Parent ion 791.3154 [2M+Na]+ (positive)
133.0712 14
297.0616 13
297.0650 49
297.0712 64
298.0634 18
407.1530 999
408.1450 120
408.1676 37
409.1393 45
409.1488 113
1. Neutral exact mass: 384.1620
2. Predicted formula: C20H24N4O2S
3. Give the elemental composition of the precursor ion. C40H48N8NaO4S2+
4. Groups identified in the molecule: sulfonamide, benzene ring, pyridine, pyrazole
5. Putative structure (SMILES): Cc1ccc(CC(NS(=O)(=O)c2c(C)nn(C)c2C)c2ccccn2)cc1
6. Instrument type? Bruker timsTOF Pro 2
7. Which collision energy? 40 eV
8. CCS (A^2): 267.9
